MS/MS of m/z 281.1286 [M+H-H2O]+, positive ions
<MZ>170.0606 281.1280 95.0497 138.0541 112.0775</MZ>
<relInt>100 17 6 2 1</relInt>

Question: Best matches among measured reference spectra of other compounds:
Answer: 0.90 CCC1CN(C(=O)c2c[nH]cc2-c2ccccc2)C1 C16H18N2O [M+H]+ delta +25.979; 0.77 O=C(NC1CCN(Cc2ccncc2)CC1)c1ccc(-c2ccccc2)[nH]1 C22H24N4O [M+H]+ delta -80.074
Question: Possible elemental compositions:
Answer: C17H18N2O3 (+0.5 ppm), C13H22F3O2P (+3.1 ppm), C11H19N6O2P (+4.0 ppm), C15H15FN6 (-7.8 ppm); 33 CHNOPSFCl formulas within 10 ppm
Question: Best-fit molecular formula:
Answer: C17H18N2O3
Question: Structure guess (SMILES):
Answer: O=C(NC1CCCC1C(=O)O)c1ccc(-c2ccccc2)[nH]1
Question: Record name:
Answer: rac-(1R,2S)-2-(5-phenyl-1H-pyrrole-2-amido)cyclopentane-1-carboxylic acid
Question: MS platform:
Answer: Bruker timsTOF Pro 2
Question: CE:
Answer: 20 eV
Question: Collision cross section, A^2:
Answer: 169.5
